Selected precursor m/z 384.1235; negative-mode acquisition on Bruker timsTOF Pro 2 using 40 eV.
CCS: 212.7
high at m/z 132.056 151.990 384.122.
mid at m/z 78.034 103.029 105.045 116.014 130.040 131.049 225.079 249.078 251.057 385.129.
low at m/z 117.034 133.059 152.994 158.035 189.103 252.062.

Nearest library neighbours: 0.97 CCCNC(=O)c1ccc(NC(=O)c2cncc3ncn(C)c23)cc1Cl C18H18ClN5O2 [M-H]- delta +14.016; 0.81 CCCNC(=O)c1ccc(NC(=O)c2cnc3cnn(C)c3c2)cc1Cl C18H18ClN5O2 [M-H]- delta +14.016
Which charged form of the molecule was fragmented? [M-H]-
Which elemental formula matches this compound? C19H20ClN5O2
Major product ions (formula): 249.078 C14H9N4O-; 151.990 C7H3ClNO-; 132.056 C7H6N3-
Give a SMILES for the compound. CC(C)CNC(=O)c1ccc(NC(=O)c2cncc3ncn(C)c23)cc1Cl
Molecule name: N-{3-chloro-4-[(2-methylpropyl)carbamoyl]phenyl}-1-methyl-1H-imidazo[4,5-c]pyridine-7-carboxamide
